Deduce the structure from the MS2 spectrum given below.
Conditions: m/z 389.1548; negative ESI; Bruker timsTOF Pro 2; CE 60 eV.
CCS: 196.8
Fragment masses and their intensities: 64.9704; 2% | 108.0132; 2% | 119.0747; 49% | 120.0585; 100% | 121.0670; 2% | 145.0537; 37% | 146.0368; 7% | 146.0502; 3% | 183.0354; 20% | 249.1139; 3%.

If [M-H]- is correct, the neutral compound is 389.1548 + 1.0073 = 390.1621 Da.
Elemental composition C20H26N2O4S (+1.9 ppm, RDBE 9), picked from 118 formulas within 10 ppm.
With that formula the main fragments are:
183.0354 C8H9NO2S-, loss of C12H16NO2
146.0368 C9H6O2-, loss of C11H19N2O2S
145.0537 C9H7NO-, loss of C11H18NO3S
120.0585 C8H8O-, loss of C12H17N2O3S
119.0747 C8H9N-, loss of C12H16NO4S
We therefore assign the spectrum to O(C)c1ccc(C)cc1CC(=O)Nc1cc(S(=O)(=O)N(C)C)cc(C)c1C, a compound of formula C20H26N2O4S.
